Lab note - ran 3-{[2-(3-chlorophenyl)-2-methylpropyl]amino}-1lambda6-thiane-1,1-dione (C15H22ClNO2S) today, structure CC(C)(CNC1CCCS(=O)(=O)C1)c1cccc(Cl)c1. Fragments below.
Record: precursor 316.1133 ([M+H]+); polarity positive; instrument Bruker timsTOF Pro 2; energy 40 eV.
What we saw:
5–30 %: [133.0324 139.0315 150.0598]
> 30 %: [125.0164]
